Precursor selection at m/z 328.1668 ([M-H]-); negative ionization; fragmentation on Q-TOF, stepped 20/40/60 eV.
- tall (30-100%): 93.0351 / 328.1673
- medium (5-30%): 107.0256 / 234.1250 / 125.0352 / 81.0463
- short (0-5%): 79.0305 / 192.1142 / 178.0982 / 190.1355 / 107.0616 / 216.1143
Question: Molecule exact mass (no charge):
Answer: 329.1739
Question: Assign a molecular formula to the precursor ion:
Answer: C18H22N3O3-
Question: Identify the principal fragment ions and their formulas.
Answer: 234.1250 C12H16N3O2-; 107.0256 C5H3N2O-; 93.0351 C6H5O-
Question: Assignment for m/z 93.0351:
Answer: C6H5O-
Question: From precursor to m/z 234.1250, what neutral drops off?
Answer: C6H6O
Question: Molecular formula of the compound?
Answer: C18H23N3O3
Question: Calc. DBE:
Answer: 9
Question: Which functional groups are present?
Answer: amide; benzene ring; morpholine; pyrazole
Question: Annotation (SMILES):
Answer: CC1(C)CN(C(=O)Cc2ccn[nH]2)CC(COc2ccccc2)O1
Question: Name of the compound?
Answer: 1-[2,2-dimethyl-6-(phenoxymethyl)morpholin-4-yl]-2-(1H-pyrazol-5-yl)ethan-1-one
